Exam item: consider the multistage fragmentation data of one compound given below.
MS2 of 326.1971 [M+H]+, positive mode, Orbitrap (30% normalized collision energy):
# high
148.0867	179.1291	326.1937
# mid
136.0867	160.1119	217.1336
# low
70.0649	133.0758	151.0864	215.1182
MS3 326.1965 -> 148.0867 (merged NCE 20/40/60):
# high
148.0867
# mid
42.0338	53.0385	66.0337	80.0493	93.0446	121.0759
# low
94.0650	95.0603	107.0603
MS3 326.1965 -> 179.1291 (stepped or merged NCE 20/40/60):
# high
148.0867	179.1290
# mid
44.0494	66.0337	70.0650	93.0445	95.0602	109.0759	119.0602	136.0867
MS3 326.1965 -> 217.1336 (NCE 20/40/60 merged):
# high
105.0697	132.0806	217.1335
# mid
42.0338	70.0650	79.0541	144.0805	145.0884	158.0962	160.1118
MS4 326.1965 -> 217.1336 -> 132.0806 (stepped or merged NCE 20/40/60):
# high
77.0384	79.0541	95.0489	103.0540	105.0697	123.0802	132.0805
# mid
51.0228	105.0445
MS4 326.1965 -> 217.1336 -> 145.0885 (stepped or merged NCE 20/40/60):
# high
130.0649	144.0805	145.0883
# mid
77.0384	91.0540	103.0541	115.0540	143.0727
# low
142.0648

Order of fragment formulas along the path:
C18H24N5O+ -(C10H14N2O)-> C8H10N3+
C18H24N5O+ -(C9H9NO)-> C9H15N4+
C18H24N5O+ -(C5H7N3)-> C13H17N2O+ -(C4H7NO)-> C9H10N+
What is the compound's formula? C18H23N5O. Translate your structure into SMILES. Cc1cc(C)cc(NC(=O)N(C)C2CN(c3ccc(C)nn3)C2)c1. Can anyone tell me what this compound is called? 1-(3,5-dimethylphenyl)-3-methyl-3-[1-(6-methylpyridazin-3-yl)azetidin-3-yl]urea.
